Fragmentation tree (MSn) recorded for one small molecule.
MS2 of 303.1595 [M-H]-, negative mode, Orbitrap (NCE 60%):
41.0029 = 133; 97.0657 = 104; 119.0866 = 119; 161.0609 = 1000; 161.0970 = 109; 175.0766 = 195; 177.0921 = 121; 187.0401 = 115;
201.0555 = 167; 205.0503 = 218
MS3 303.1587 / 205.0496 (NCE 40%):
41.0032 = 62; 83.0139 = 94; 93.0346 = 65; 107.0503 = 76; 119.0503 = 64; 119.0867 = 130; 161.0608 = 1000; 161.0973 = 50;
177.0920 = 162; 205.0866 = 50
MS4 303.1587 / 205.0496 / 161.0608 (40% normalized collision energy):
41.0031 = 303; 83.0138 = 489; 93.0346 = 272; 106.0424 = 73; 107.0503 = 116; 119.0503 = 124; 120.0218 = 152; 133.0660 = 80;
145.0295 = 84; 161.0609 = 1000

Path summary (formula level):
C18H23O4-, minus C7H14 gives C11H9O4-, minus CO2 gives C10H9O2-
{"formula": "C18H24O4", "class": "Benzene and substituted derivatives / Benzoic acids and derivatives", "np_class": "Shikimates and Phenylpropanoids / Coumarins", "name": "(R)-7-butyl-6,8-dihydroxy-3-[(3E)-pent-3-en-1-yl]-3,4-dihydroisochromen-1-one", "smiles": "c1(CCCC)c(O)cc2c(c1O)C(=O)OC(CCC=CC)C2"}
